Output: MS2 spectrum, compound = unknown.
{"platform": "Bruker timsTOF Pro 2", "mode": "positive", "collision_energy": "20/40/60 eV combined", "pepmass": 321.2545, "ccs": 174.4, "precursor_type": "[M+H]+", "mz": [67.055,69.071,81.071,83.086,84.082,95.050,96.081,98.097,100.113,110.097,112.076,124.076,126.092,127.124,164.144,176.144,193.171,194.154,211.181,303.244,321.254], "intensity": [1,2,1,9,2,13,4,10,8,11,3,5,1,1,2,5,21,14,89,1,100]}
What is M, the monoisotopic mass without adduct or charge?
320.2464
Which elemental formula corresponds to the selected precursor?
C19H33N2O2+
Assign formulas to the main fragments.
211.181 C12H23N2O+, 194.154 C12H20NO+, 193.171 C12H21N2+, 95.050 C6H7O+, 83.086 C6H11+
Which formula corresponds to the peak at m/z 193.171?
C12H21N2+
Going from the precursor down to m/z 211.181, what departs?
C7H10O
Q: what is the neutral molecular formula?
C19H32N2O2
Index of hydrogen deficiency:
5
Substructure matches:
amide, lactam
Compound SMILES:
C1CCCNC(=O)C2CCCC2N(C(=O)C(C)CC(=C)C)CC1
